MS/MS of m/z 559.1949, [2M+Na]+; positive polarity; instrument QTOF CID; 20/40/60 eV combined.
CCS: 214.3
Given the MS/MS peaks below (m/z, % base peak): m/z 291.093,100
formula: C10H15F3N2O3
